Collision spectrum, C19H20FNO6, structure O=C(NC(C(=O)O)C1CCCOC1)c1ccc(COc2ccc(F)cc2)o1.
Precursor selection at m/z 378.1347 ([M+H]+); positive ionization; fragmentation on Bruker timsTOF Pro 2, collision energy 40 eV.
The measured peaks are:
80.0264, 8
96.0814, 4
97.0656, 25
108.0216, 63
114.0920, 8
115.0761, 5
124.0406, 4
125.0474, 7
135.0611, 8
137.0480, 9
141.0556, 5
163.0563, 29
191.0507, 33
219.0460, 16
221.1055, 100
267.1112, 22
